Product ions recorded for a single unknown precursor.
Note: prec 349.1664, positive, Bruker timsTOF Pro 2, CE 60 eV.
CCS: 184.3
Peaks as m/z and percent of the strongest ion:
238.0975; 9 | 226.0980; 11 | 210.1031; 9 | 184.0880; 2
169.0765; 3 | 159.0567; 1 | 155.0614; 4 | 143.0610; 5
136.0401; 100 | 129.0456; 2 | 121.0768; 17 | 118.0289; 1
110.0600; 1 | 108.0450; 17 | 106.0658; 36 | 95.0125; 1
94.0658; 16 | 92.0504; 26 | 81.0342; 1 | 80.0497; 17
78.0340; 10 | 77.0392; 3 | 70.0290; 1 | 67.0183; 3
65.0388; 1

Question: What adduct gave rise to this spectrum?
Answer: [M+H]+
Question: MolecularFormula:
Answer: C20H20N4O2
Question: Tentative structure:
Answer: Cc1cc(=O)c(C(=O)Nc2ccccc2NCCc2ccccn2)c[nH]1
